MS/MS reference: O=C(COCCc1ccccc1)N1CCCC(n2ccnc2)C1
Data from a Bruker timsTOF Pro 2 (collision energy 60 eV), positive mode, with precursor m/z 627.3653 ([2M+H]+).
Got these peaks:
# Abundant
105.0708 [C8H9+], 246.1502 [C15H20NO2+]
# Less abundant
233.0715
CCS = 231.6
